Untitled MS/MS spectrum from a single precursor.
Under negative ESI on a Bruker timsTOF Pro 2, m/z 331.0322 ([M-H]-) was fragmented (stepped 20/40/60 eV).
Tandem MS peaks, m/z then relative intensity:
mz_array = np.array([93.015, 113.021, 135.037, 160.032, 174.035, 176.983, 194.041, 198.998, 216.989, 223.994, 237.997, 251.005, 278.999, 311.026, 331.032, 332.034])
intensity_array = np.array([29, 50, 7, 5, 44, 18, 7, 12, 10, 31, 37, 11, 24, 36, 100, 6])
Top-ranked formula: C11H10F2N4O4S. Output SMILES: COC(=O)Cn1cnc(NS(=O)(=O)c2ccc(F)cc2F)n1. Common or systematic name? methyl 2-[3-(2,4-difluorobenzenesulfonamido)-1H-1,2,4-triazol-1-yl]acetate.
